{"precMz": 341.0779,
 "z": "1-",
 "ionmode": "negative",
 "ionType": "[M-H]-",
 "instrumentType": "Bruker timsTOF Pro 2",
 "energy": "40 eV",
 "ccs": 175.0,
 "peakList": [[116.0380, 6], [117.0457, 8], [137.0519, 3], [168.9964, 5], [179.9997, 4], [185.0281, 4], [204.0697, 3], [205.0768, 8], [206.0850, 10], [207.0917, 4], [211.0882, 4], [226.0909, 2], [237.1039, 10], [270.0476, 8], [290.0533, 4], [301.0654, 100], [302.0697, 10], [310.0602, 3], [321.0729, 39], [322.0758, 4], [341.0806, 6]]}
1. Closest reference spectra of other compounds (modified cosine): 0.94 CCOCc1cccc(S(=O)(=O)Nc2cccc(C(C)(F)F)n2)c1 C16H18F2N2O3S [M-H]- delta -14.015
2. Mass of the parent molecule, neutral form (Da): 342.0850
3. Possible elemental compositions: C15H16F2N2O3S (+0.6 ppm), C15H19O7P (-4.9 ppm), C12H18Cl2F2N4O (+7.6 ppm), C8H17ClFN8O2P (-9.6 ppm); 103 CHNOPSFCl formulas within 10 ppm
4. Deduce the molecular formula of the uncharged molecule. C15H16F2N2O3S
5. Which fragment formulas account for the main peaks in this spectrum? 321.0729 C15H14FN2O3S-, 301.0654 C15H13N2O3S-, 168.9964 C7H5O3S-, 117.0457 C7H5N2-, 116.0380 C7H4N2-
6. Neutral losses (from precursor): FH (hydrogen fluoride) to 321.0729
7. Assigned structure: COCc1ccc(S(=O)(=O)Nc2cccc(C(C)(F)F)n2)cc1
